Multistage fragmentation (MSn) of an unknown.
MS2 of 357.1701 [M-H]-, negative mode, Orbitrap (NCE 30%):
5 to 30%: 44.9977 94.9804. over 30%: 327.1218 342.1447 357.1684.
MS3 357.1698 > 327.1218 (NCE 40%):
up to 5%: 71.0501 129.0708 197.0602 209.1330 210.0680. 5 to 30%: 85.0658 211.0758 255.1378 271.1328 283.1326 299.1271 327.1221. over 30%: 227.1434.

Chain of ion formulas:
C21H25O5- -(C2H6)-> C19H19O5-
Which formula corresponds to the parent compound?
C21H26O5
Molecule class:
Phenylpropanoids and polyketides > Diarylheptanoids > Cyclic diarylheptanoids
Any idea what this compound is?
Myricanol
2D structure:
COc1c2cc(c(O)c1OC)CCCCC(O)CCc1ccc(O)c-2c1
Genus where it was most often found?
Morella
